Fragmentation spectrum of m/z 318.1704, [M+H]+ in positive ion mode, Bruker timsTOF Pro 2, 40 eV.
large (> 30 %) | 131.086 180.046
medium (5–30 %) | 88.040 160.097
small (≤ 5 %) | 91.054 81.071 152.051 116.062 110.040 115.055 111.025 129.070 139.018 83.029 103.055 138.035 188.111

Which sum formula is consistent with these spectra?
C18H23NO4
Product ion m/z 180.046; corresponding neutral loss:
C6H18O3
Tentative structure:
O=C(O)CN(C(=O)Cc1ccc2c(c1)CCC2)C1CCOCC1
